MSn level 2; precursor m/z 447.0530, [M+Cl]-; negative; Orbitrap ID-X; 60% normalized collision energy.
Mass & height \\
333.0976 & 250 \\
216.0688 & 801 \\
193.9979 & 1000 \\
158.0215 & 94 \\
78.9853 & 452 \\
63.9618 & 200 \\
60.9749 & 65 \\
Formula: C16H20ClF3N2O3S
Smiles: CS(=O)(=O)N(CC(=O)Nc1cc(C(F)(F)F)ccc1Cl)C1CCCCC1
